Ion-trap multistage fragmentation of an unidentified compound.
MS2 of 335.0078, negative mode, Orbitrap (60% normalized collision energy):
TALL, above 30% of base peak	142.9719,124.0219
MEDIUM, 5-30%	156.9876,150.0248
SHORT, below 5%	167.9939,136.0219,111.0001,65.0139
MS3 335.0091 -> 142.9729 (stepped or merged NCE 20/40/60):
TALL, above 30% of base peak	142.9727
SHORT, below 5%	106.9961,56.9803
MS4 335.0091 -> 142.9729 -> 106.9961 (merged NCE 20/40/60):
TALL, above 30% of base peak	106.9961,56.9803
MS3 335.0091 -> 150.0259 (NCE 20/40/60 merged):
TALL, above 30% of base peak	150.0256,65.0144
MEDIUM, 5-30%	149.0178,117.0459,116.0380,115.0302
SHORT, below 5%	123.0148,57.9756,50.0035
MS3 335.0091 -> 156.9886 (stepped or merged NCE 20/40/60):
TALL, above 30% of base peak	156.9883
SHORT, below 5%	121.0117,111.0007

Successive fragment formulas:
C15H12ClN2OS2- -(C9H8N2OS)-> C6H4ClS- -(ClH)-> C6H3S-
C15H12ClN2OS2- -(C8H6ClOS)-> C7H6N2S-
C15H12ClN2OS2- -(C8H6N2OS)-> C7H6ClS-
ADDUCT: [M-H]-
FORMULA: C15H13ClN2OS2
SMILES: Cc1sc(NC(=O)CSc2ccc(Cl)cc2)c(C#N)c1C
